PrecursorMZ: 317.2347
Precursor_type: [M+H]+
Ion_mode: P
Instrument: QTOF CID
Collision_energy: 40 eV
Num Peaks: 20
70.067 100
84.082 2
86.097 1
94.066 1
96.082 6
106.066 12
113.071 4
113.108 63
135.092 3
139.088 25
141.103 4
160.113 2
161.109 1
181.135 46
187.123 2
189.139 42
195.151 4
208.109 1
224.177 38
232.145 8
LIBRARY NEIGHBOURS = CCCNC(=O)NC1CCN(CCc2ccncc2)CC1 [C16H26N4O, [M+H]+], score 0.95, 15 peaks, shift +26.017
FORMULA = C18H28N4O
SMILES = C1(NC(=O)NCC2CCC2)CCN(CCc2ccncc2)CC1
